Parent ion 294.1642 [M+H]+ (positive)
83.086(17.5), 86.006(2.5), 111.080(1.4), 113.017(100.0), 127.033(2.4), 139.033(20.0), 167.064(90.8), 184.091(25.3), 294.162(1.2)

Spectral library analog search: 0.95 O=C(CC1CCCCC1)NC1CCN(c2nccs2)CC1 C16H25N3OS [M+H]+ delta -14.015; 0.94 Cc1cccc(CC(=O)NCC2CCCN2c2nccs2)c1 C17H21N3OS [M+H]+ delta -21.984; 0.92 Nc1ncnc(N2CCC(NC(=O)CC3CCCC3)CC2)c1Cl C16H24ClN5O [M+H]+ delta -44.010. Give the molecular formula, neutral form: C15H23N3OS. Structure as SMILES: CC1(C)CC(C(=O)NC2CCN(c3nccs3)CC2)C1. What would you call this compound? 3,3-dimethyl-N-[1-(1,3-thiazol-2-yl)piperidin-4-yl]cyclobutane-1-carboxamide. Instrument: Bruker timsTOF Pro 2. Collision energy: 40 eV. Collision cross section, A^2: 172.7.
